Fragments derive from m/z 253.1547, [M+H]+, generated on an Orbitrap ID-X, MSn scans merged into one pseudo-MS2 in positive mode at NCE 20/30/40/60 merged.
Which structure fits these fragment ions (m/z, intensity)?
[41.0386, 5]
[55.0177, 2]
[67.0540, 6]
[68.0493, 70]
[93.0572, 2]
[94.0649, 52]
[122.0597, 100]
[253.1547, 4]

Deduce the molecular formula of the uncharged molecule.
C13H20N2O3
Connectivity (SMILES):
OCC1CN(Cc2cnc(C3CC3)o2)CCC1O
